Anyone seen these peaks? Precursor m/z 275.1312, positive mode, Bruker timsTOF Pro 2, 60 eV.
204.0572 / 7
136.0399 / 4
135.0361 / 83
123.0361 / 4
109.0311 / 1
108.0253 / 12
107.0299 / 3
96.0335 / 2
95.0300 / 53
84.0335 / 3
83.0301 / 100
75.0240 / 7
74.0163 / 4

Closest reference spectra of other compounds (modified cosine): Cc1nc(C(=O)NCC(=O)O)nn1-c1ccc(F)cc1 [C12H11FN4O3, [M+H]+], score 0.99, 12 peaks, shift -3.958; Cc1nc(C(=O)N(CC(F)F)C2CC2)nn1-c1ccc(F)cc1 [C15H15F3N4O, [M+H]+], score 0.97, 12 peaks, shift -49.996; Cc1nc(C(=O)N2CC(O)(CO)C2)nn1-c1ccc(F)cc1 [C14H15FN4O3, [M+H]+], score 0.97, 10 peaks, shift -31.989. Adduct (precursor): [M+H]+. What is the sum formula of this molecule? C14H15FN4O. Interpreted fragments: 204.0572 C10H7FN3O+, 95.0300 C6H4F+. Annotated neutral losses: C4H9N (pyrrolidine) to 204.0572. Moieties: amide; benzene ring; pyrrolidine; aryl fluoride. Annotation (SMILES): Cc1nc(C(=O)N2CCCC2)nn1-c1ccc(F)cc1.
